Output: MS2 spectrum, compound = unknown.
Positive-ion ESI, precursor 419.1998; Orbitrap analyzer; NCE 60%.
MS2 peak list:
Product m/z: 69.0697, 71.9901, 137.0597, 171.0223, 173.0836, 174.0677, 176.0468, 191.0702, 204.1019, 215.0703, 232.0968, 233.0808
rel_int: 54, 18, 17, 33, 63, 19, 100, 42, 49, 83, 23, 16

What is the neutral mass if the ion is [M+H]+? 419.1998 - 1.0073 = 418.1925 Da.
Q: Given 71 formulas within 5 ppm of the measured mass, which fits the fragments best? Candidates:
C22H30N2O4S -0.3 ppm, 100%
C20H32F2N2OS2 +0.3 ppm, 77%
C17H31ClN6O2S +1.8 ppm, 89%
C16H31N6O3PS +2.2 ppm, 81%
Consensus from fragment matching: C22H30N2O4S (-0.3 ppm error, RDBE 9).
Given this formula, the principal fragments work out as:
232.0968 C13H14NO3+, loss of C9H17NOS
215.0703 C13H11O3+, loss of C9H20N2OS
204.1019 C12H14NO2+, loss of C10H17NO2S
174.0677 C11H10O2+, loss of C11H21N2O2S
173.0836 C11H11NO+, loss of C11H20NO3S
171.0223 C6H7N2O2S+, loss of C16H24O2
69.0697 C5H9+, loss of C17H22N2O4S; prenyl cation
With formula C22H30N2O4S, the structure that explains the spectrum is COc1ccc(OC)c(C2NC(=S)NC(C)=C2C(=O)OC2CCC(C)C(C)C2)c1.
